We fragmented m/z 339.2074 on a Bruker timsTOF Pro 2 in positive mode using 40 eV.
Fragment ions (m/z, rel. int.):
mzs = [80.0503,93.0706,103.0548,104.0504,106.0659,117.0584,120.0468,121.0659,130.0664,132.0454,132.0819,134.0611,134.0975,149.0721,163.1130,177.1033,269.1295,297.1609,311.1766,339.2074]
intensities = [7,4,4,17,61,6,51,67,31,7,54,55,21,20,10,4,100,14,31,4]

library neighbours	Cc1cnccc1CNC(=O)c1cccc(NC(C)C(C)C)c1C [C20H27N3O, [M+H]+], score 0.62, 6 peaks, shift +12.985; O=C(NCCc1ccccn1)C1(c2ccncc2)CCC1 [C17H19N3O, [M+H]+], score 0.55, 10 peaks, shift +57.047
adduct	[M+H]+
candidate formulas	C18H27FN2O3 (-1.3 ppm), C21H26N2O2 (+2.1 ppm), C18H27F5 (-9.4 ppm); 31 CHNOPSFCl formulas within 10 ppm
formula	C21H26N2O2
smiles	CC(C)Oc1ccc(CCNC(=O)C2(c3ccncc3)CCC2)cc1
name	N-{2-[4-(propan-2-yloxy)phenyl]ethyl}-1-(pyridin-4-yl)cyclobutane-1-carboxamide
